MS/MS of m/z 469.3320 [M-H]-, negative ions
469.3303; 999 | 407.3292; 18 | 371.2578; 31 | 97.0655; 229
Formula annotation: C30H46O4. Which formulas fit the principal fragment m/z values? 371.2578 C24H35O3-; 97.0655 C6H9O-. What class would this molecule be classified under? Lipids and lipid-like molecules > Prenol lipids > Triterpenoids. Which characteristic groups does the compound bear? carboxylic acid; ketone; alcohol; steroid-type tetracycle. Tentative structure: CC(=CCCC(CO)C1CCC2(C)C3=C(CCC12C)C1(C)CCC(=O)C(C)(C)C1CC3)C(=O)O. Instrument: Orbitrap ID-X. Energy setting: merged NCE 20/60.
